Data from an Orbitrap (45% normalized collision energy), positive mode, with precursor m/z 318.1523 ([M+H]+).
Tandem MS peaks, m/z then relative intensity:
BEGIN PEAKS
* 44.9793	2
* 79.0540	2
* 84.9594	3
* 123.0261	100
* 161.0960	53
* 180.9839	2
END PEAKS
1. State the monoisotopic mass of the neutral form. 317.1449
2. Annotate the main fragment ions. 161.0960 C11H13O+; 123.0261 C7H7S+
3. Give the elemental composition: C18H23NO2S
4. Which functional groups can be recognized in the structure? amide, alcohol, benzene ring, thiophene
5. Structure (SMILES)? CC(C)(C)c1ccc(C(=O)NCCC(O)c2cccs2)cc1
